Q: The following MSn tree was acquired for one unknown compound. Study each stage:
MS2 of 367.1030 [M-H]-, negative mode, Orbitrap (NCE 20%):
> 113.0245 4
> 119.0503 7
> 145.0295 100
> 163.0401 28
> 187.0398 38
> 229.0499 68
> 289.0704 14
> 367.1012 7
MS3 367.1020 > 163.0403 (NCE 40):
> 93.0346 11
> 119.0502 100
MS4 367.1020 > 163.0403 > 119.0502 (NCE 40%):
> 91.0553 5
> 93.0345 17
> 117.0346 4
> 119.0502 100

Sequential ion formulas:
C17H19O9- -(C8H12O6)-> C9H7O3- -(CO2)-> C8H7O-
Question: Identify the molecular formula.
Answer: C17H20O9
Question: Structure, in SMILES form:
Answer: CC(=O)OC1C(O)C(CO)OC(O)C1OC(=O)C=Cc1ccc(O)cc1
